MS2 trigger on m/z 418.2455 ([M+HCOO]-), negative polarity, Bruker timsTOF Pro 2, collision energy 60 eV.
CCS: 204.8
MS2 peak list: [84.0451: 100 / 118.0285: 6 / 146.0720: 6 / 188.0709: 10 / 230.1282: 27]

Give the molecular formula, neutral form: C20H31N5O2
What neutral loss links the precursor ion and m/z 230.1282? C8H16N2O3
Translate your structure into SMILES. CN(C(=O)N1CC(CNC(=O)C2CC2)C(c2cncn2C)C1)C1CCCC1
